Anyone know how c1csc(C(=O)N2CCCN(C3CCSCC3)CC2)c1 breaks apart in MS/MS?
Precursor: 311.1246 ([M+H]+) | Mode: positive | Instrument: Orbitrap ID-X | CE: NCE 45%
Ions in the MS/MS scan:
30-100%: 101.042	110.990	168.047 | 5-30%: 58.995	67.054	140.016	156.084	211.090	311.125 | 0-5%: 56.049	58.065	158.100	180.048	194.063	196.079
